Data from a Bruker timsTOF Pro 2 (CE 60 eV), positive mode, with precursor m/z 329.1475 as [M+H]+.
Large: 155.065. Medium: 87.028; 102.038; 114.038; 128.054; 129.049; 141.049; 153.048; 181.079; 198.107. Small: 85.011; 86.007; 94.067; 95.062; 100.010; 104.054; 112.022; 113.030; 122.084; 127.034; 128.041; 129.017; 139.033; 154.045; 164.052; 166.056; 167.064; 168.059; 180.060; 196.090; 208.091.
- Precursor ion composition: C14H25N4OS2+
- Suggest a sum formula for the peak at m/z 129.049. C5H9N2S+
- Which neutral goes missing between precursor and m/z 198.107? C5H9NOS
- What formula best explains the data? C14H24N4OS2
- How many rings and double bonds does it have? 5
- Any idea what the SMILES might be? CSCCC(N)C(=O)N1CCN(c2nc(C)c(C)s2)CC1
